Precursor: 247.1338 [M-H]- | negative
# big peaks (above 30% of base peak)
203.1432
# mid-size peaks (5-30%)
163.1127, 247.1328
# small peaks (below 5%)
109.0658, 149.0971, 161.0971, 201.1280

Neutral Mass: 248.1412
Formula: C15H20O3
Fragments: 203.1432 C14H19O-; 163.1127 C11H15O-; 149.0971 C10H13O-; 109.0658 C7H9O-
Rdbe: 6
Instrument: Orbitrap ID-X, MSn scans merged into one pseudo-MS2
Collision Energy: NCE 20/30/40/60 merged
